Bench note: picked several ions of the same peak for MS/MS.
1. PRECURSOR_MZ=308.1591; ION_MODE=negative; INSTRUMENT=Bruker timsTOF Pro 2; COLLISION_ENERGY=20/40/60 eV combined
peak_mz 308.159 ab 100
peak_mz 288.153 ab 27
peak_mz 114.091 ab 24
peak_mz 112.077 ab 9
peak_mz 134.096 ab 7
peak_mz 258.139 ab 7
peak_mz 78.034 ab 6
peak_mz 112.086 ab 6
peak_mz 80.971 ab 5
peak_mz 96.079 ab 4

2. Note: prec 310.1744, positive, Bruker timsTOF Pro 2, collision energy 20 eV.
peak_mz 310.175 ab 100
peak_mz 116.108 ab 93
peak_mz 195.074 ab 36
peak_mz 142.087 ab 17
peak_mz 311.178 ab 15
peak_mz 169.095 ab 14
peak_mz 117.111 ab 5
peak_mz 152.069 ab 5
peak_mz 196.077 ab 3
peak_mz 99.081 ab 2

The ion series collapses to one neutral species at 309.1664 from 308.1591 as [M-H]-, 309.1671 from 310.1744 as [M+H]+.
FORMULA: C13H22F3N3O2
FRAGMENTS: from the [M+H]+ precursor, 195.074 C7H10F3N2O+; 169.095 C6H12F3N2+; 152.069 C6H9F3N+; 142.087 C7H12NO2+; 116.108 C6H14NO+
SMILES: CC1CCN(C(=O)NC2CCN(CC(F)(F)F)C2)C1CO
